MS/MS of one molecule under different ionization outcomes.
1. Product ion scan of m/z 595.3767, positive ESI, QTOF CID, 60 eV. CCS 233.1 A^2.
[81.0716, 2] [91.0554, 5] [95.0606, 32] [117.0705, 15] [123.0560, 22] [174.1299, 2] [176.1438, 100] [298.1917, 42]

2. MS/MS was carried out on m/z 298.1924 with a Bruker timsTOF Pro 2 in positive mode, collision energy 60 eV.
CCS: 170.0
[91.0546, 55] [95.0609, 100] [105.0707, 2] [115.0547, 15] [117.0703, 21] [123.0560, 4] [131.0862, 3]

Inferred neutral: 297.1847 from 595.3767 as [2M+H]+; 297.1851 from 298.1924 as [M+H]+
Question: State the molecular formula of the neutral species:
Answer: C18H23N3O
Question: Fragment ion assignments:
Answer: from the [M+H]+ precursor, 123.0560 C6H7N2O+, 117.0703 C9H9+, 115.0547 C9H7+, 95.0609 C5H7N2+, 91.0546 C7H7+
Question: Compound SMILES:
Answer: Cc1cc(CC(=O)N2CCCC2CCc2ccccc2)n[nH]1
